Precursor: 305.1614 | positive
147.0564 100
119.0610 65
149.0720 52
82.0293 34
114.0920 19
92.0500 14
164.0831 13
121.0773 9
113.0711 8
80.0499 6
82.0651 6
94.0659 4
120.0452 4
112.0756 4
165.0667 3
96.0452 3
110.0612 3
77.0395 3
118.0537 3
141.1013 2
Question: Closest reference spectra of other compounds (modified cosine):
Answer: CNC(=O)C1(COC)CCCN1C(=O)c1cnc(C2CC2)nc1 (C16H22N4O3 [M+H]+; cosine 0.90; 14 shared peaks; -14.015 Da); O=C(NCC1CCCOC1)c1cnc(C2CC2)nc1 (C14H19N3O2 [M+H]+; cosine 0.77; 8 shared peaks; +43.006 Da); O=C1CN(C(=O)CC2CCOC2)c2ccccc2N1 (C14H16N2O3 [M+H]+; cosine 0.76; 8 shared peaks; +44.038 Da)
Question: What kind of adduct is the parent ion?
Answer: [M+H]+
Question: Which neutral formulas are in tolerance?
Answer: C10H23F3N4OS (-1.1 ppm), C15H20N4O3 (+1.9 ppm), C10H20F4N4O2 (+6.2 ppm), C10H18F2N8O (-10.0 ppm); 21 CHNOPSFCl formulas within 10 ppm
Question: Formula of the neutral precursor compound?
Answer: C15H20N4O3
Question: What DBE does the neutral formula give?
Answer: 8
Question: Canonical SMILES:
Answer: COCC1(C(N)=O)CCCN1C(=O)c1cnc(C2CC2)nc1
Question: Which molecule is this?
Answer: 1-(2-cyclopropylpyrimidine-5-carbonyl)-2-(methoxymethyl)pyrrolidine-2-carboxamide
Question: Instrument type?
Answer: Bruker timsTOF Pro 2
Question: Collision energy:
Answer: 40 eV
Question: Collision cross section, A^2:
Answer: 173.4
